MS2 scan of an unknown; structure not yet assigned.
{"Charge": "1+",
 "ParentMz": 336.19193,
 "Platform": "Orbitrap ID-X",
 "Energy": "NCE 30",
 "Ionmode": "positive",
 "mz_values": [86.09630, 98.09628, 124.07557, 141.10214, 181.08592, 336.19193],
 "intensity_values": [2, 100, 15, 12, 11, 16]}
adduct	[M+H]+
formula	C17H25N3O4
smiles	COc1cc(C=NNC(=O)CN2CCCCC2)cc(OC)c1OC
name	2-(1-piperidinyl)-N'-(3,4,5-trimethoxybenzylidene)acetohydrazide
